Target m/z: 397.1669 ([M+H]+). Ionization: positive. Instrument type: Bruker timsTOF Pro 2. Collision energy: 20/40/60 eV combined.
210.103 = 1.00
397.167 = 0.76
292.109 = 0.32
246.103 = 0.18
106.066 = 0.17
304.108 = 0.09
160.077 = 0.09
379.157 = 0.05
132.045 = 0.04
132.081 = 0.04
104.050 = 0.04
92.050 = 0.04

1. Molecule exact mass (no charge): 396.1586
2. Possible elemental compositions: C15H29ClN4O4S (-0.5 ppm), C14H26F5N2O3P (-1.3 ppm), C24H20N4O2 (+2.5 ppm), C13H22F2N6O6 (+6.9 ppm), C17H27ClF2N2O4 (-7.9 ppm); 123 CHNOPSFCl formulas within 10 ppm
3. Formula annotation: C24H20N4O2
4. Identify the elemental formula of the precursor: C24H21N4O2+
5. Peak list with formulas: 304.108 C18H14N3O2+; 292.109 C17H14N3O2+; 246.103 C16H12N3+; 210.103 C13H12N3+; 106.066 C7H8N+
6. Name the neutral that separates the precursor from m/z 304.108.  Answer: C6H7N
7. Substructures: amide, lactam, benzene ring, imidazole
8. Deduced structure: O=C(Nc1ccccc1-c1nc2ccccc2[nH]1)C1CC(=O)N(c2ccccc2)C1
9. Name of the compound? N-[2-(1H-1,3-benzodiazol-2-yl)phenyl]-5-oxo-1-phenylpyrrolidine-3-carboxamide
